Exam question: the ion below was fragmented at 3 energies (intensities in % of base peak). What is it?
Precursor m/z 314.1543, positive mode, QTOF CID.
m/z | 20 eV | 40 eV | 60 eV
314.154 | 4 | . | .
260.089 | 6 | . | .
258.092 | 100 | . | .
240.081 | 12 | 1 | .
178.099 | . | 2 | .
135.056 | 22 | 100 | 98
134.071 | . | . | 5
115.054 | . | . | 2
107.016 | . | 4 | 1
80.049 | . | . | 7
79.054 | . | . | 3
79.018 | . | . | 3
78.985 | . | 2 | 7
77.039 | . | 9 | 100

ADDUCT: [M+H]+
FORMULA: C14H23N3O3S
SMILES: CC(C)(C)n1nc(C(=O)NCCS(C)(=O)=O)cc1C1CC1
